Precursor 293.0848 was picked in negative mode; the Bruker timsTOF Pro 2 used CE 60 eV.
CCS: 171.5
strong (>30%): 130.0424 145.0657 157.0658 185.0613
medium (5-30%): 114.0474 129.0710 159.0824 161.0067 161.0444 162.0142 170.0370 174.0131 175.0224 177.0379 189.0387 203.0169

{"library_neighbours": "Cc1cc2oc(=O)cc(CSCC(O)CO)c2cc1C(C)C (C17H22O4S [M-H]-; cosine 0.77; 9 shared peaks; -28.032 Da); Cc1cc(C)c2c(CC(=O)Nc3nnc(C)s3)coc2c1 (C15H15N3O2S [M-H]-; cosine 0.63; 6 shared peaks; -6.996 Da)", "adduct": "[M-H]-", "formula": "C15H18O4S", "fragments": "185.0613 C12H9O2-, 157.0658 C11H9O-, 130.0424 C9H6O-", "smiles": "CCc1ccc2c(CSCC(O)CO)cc(=O)oc2c1"}
